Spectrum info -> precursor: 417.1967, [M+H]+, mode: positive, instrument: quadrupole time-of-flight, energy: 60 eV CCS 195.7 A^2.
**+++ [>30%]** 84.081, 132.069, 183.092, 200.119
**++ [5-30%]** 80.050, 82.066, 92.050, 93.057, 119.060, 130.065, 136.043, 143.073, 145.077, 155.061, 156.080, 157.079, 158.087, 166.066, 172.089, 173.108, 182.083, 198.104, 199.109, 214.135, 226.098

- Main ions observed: 226.098 C13H12N3O+, 200.119 C12H14N3+, 198.104 C12H12N3+, 183.092 C12H11N2+, 84.081 C5H10N+
- Which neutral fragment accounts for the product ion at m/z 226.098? C8H17NO2S
- Deduce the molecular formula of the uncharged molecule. C21H28N4O3S
- Unsaturation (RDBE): 10
- Compound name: N-{2-phenyl-2H,4H,5H,6H-cyclopenta[c]pyrazol-3-yl}-1-(propane-1-sulfonyl)piperidine-3-carboxamide
- Any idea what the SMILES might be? CCCS(=O)(=O)N1CCCC(C(=O)Nc2c3c(nn2-c2ccccc2)CCC3)C1
